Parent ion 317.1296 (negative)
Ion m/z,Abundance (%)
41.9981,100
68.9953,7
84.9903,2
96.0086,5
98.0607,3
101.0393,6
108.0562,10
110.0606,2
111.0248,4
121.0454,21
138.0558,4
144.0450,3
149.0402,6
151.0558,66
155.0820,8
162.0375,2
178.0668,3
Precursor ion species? [M-H]-. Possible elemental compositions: C20H18N2O2 (+0.2 ppm), C13H18N8S (-2.0 ppm), C10H24F2N4OS2 (+2.9 ppm), C17H19FN2O3 (-3.4 ppm), C10H24FN2O6P (+4.0 ppm); 21 CHNOPSFCl formulas within 5 ppm. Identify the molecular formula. C17H19FN2O3. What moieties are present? amide, lactam, benzene ring, furan, aryl fluoride. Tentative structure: Cc1c(CNC(=O)C2CCN(C)C(=O)C2)oc2ccc(F)cc12. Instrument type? Orbitrap ID-X. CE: NCE 60.
